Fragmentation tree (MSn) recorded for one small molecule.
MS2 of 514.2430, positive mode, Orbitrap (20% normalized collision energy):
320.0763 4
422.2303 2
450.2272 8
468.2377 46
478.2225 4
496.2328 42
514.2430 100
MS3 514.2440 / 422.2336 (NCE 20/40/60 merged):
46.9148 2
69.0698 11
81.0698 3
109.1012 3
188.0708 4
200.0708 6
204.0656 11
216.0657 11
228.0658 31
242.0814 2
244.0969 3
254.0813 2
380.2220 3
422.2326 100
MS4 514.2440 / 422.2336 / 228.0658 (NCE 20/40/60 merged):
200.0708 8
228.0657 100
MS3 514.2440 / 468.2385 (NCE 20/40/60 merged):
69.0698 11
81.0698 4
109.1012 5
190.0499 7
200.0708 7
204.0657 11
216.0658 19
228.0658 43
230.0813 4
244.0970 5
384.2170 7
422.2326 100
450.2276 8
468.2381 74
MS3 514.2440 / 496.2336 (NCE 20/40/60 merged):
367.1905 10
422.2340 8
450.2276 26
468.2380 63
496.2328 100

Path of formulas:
C28H36NO8+, minus C2H4O4 gives C26H32NO4+
C28H36NO8+, minus CH2O2 gives C27H34NO6+
C28H36NO8+, minus H2O gives C28H34NO7+
{"adduct": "[M+H]+", "formula": "C28H35NO8", "smiles": "CC(C)=CCCC1(C)Oc2cc3c(c4c2C2C(O4)C(C)(O)CCC21)CN(C(CCC(=O)O)C(=O)O)C3=O"}
